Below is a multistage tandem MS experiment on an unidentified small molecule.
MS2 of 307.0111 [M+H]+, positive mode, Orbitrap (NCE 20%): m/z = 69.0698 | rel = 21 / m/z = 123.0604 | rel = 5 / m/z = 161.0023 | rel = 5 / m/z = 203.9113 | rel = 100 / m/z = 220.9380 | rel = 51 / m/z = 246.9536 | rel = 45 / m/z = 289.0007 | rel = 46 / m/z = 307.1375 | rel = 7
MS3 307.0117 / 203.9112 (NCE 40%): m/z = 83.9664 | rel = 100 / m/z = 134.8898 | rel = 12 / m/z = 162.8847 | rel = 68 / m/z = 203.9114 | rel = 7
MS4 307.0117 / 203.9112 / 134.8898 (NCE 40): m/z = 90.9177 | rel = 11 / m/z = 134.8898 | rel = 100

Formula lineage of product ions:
C10H16BrN2O2S+, minus C5H13NO gives C5H3BrNOS+
FORMULA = C10H15BrN2O2S
SMILES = Cc1nsc(Br)c1C(=O)NC(C)CC(C)O
